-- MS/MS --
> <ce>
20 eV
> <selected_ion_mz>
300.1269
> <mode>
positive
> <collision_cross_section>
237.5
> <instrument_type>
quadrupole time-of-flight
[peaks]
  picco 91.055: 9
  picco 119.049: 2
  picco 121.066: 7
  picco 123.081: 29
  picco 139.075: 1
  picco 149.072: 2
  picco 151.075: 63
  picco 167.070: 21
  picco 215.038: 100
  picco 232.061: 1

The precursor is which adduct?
[M+H]+
Give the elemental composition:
C14H21NO4S
Suggested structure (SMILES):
COc1cc(S(=O)(=O)NC2CCCC2)c(OC)cc1C
